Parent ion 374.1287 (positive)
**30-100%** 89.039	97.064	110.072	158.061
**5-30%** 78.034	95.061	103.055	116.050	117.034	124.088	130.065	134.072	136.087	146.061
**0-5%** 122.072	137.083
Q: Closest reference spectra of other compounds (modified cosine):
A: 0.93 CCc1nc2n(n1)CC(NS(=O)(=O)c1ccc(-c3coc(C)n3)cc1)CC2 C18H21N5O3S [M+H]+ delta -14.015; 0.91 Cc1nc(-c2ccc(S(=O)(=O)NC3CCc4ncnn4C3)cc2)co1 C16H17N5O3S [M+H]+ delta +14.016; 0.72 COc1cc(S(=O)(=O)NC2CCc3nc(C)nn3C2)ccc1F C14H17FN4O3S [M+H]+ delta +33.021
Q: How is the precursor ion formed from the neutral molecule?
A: [M+H]+
Q: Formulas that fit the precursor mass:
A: C17H19N5O3S (+1.5 ppm), C13H19N5O8 (-5.2 ppm), C9H24ClN9OS2 (-5.2 ppm), C11H21ClF5N3O3 (+6.1 ppm), C7H20ClF4N9S (+7.3 ppm); 102 CHNOPSFCl formulas within 10 ppm
Q: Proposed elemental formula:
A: C17H19N5O3S
Q: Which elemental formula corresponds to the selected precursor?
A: C17H20N5O3S+
Q: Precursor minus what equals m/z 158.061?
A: C7H12N4O2S
Q: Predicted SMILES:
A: c1cc(-c2coc(C)n2)ccc1S(=O)(=O)NC1CCc2nc(C)nn2C1
Q: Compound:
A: 4-(2-methyl-1,3-oxazol-4-yl)-N-{2-methyl-5H,6H,7H,8H-[1,2,4]triazolo[1,5-a]pyridin-6-yl}benzene-1-sulfonamide
Q: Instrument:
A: Bruker timsTOF Pro 2
Q: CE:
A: 60 eV
Q: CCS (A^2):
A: 189.5
